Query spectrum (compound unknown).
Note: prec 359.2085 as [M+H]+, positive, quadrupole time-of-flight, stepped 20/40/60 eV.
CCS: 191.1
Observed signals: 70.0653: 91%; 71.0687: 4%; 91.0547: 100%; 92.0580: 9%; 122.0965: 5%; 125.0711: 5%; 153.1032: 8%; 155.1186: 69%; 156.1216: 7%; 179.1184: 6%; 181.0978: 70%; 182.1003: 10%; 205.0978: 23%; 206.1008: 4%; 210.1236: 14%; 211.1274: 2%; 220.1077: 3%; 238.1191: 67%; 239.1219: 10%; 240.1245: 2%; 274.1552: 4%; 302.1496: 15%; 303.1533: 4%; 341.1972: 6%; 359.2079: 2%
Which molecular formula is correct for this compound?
C19H26N4O3
Suggested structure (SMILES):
CN(Cc1ccccc1)C(=O)CNC(=O)N1CCCC1C(=O)NC1CC1
